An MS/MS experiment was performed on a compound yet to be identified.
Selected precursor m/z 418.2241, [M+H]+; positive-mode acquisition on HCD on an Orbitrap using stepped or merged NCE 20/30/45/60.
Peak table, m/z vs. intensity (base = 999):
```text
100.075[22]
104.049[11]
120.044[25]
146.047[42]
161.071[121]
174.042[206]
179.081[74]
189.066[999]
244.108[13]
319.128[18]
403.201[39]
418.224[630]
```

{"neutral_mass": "417.2165", "precursor_ion": "C24H28N5O2+", "neutral_losses": "CH3 (a methyl radical) to 403.201", "formula": "C24H27N5O2", "rdbe": "14", "smiles": "COc1c2ccc(C(=O)N3CC(n4c(C(C)(C)C)nc5ccccc54)C3)cc2nn1C"}
